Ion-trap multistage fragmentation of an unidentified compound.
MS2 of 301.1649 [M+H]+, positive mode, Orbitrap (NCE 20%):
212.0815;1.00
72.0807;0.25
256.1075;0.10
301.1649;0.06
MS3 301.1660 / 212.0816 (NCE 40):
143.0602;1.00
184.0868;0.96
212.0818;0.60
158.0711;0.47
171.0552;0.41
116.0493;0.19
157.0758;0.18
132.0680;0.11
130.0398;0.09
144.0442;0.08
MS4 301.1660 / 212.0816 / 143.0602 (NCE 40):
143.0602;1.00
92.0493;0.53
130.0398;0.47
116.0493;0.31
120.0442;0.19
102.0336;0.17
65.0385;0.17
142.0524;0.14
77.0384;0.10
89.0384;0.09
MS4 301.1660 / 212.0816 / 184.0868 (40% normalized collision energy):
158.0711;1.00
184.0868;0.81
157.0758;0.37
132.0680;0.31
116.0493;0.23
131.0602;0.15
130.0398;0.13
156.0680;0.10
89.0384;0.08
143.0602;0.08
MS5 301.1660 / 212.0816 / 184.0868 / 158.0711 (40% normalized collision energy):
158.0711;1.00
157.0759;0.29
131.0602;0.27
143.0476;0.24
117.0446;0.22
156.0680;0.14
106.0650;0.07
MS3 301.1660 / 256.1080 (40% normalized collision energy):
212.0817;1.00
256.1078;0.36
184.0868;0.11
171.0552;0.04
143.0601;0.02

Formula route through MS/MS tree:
C16H21N4O2+, minus C4H11NO gives C12H10N3O+, minus CO gives C11H10N3+, minus C2H2 gives C9H8N3+
C16H21N4O2+, minus C2H7N gives C14H14N3O2+
1. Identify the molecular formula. C16H20N4O2
2. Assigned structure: Cc1nn2c3ccccc3n(C)c2c1C(=O)OCCN(C)C
3. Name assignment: 2-(dimethylamino)ethyl 2,4-dimethyl-4H-pyrazolo[1,5-a]benzimidazole-3-carboxylate
